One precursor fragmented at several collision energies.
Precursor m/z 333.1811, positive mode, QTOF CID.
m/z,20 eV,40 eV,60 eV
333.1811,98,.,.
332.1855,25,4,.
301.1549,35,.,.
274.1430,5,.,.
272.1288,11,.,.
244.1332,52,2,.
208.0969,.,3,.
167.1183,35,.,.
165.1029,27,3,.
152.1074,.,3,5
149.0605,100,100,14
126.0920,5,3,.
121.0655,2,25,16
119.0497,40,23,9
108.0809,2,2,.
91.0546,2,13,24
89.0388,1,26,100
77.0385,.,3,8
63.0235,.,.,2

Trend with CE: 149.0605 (C9H9O2+) dominant early, 89.0388 (C7H5+) dominant late.
Adduct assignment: [M+H]+. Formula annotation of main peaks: 301.1549 C17H21N2O3+, 272.1288 C16H18NO3+, 244.1332 C15H18NO2+, 167.1183 C9H15N2O+, 165.1029 C9H13N2O+, 149.0605 C9H9O2+, 121.0655 C8H9O+, 119.0497 C8H7O+. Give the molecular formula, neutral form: C18H24N2O4. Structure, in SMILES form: CNC(=O)C12CCOCC1CN(C(=O)c1cccc(COC)c1)C2.
